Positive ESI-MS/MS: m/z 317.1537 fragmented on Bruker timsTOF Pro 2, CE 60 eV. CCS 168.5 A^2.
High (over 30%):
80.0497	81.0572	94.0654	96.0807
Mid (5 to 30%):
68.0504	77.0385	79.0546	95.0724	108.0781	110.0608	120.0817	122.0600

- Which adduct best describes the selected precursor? [M+H]+
- Predicted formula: C14H24N2O4S
- Structural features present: sulfonamide
- Best-matching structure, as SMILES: Cc1noc(C)c1CC(C)NS(=O)(=O)CCOCC1CC1
